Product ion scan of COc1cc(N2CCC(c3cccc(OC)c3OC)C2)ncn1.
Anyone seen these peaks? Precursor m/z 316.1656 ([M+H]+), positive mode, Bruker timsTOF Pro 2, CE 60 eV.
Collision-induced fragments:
(79.0299,18%) C4H3N2+
(81.0457,11%) C4H5N2+
(91.0549,26%) C7H7+
(109.0403,20%) C5H5N2O+
(111.0558,10%) C5H7N2O+
(115.0549,22%) C9H7+
(117.0707,13%) C9H9+
(124.0513,31%) C5H6N3O+
(136.0513,29%) C6H6N3O+
(138.0668,100%) C6H8N3O+
(145.0655,14%) C10H9O+
(147.0813,12%) C10H11O+
(148.0524,13%) C7H6N3O+
(150.0672,18%) C7H8N3O+
(157.0657,11%) C11H9O+
(160.0525,11%) C8H6N3O+
(161.0597,11%) C10H9O2+
(162.0662,10%) C8H8N3O+
(175.0748,15%) C11H11O2+
(258.1246,46%) C14H16N3O2+
Ion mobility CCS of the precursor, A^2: 177.5
